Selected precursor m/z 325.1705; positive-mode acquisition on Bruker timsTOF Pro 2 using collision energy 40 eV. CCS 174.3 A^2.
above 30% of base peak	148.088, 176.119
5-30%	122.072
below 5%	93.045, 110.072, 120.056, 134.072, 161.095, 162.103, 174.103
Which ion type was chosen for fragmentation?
[M+H]+
What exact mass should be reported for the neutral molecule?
324.1620
Key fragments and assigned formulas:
176.119 C10H14N3+, 148.088 C8H10N3+, 122.072 C6H8N3+
Which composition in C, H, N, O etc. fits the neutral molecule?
C15H24N4O2S
Substructure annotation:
aniline nitrogen, sulfonamide, piperidine, pyrimidine
Proposed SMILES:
Cc1cnc(N2CCCC(S(=O)(=O)NC3CCCC3)C2)nc1
